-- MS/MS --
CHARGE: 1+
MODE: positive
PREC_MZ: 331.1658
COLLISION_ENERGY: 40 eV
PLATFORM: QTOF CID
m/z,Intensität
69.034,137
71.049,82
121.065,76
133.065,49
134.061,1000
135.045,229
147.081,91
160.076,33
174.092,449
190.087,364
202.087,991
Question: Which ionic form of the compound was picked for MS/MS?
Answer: [M+H]+
Question: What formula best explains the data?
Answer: C18H22N2O4
Question: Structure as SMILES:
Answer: c1cc(OC)ccc1-c1nc(CCNC(=O)CC2CCCO2)co1
